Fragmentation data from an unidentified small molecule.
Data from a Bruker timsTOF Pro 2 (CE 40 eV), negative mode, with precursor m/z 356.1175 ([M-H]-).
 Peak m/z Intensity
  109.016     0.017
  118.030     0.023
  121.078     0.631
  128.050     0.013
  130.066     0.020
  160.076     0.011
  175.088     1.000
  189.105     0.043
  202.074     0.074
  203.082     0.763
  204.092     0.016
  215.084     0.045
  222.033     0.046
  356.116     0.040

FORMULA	C19H20ClN3O2
GROUPS	amide; lactam; primary amine; benzene ring; aryl chloride
NAME	N-[3-(aminomethyl)phenyl]-1-[(2-chlorophenyl)methyl]-5-oxopyrrolidine-3-carboxamide
SMILES	NCc1cccc(NC(=O)C2CC(=O)N(Cc3ccccc3Cl)C2)c1
